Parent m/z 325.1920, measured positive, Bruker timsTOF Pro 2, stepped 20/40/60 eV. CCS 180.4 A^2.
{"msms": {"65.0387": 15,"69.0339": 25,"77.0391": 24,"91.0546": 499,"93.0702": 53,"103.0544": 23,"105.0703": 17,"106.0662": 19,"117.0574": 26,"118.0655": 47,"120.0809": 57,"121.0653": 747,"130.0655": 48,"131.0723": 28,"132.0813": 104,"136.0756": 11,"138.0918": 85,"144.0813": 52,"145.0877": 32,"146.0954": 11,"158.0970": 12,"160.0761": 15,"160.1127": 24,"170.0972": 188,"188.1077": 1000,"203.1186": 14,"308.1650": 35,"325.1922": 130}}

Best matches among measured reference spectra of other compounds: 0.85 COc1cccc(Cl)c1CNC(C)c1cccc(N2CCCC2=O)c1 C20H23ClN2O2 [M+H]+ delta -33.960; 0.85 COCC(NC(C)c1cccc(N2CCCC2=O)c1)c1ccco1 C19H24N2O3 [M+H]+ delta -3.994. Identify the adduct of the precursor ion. [M+H]+. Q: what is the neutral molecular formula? C20H24N2O2. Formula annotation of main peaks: 188.1077 C12H14NO+, 170.0972 C12H12N+, 132.0813 C9H10N+, 121.0653 C8H9O+, 91.0546 C7H7+. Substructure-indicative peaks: 91.0546 = benzyl/tropylium. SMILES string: COc1ccccc1CNC(C)c1cccc(N2CCCC2=O)c1.
